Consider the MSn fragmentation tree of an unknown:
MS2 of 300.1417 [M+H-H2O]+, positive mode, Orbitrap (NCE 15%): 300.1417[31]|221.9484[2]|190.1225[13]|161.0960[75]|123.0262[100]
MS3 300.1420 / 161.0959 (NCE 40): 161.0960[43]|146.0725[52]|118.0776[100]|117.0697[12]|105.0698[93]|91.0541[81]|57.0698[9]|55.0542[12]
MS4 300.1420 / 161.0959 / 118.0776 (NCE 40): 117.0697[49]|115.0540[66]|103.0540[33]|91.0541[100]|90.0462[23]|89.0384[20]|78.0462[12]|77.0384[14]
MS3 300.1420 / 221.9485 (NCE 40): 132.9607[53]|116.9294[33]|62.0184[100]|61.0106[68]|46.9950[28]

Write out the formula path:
C18H22NOS+, minus C7H9NS gives C11H13O+, minus C2H3O gives C9H10+
{"formula": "C18H23NO2S", "smiles": "CC(C)(C)c1ccc(C(=O)NCCC(O)c2cccs2)cc1"}
